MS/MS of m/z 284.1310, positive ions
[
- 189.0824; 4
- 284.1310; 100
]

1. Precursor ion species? [M+H]+
2. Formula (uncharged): C15H14FN5
3. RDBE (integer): 11
4. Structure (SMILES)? CCc1cc(Nc2cc(-n3ccnc3)ncn2)ccc1F
5. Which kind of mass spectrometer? Orbitrap ID-X
6. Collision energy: NCE 20%
